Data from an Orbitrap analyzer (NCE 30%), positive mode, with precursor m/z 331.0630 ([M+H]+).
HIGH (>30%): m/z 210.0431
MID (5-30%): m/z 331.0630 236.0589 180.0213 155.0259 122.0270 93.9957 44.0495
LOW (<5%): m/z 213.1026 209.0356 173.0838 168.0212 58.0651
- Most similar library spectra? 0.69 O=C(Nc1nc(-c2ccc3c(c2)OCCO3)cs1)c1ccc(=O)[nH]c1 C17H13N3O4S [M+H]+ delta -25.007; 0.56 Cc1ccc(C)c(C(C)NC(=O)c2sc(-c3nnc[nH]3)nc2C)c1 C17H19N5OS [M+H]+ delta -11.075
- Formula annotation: C12H15ClN4O3S
- Which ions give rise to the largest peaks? 236.0589 C11H11ClN3O+; 210.0431 C9H9ClN3O+; 93.9957 CH4NO2S+
- Does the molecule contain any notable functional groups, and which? methoxy, sulfonamide, benzene ring, aryl chloride
- Candidate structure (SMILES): CNS(=O)(=O)CCn1cc(-c2ccc(OC)cc2Cl)nn1
